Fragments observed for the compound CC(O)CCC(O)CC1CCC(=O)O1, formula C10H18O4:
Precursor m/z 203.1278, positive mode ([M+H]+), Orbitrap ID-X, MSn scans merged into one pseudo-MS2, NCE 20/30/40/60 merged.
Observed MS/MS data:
# m/e,Height,Ion
41.039,0.04,C3H5+
43.018,0.05,C2H3O+
51.023,0.02,C4H3+
55.054,0.05,C4H7+
57.033,0.03,C3H5O+
57.070,0.09,C4H9+
65.038,0.04,C5H5+
67.054,0.12,C5H7+
77.038,0.03,C6H5+
79.054,0.12,C6H7+
85.028,0.02,C4H5O2+
85.064,1.00,C5H9O+
91.054,0.07,C7H7+
93.070,0.04,C7H9+
105.070,0.06,C8H9+
107.085,0.17,C8H11+
121.101,0.04,C9H13+
149.096,0.10,C10H13O+
167.107,0.03,C10H15O2+
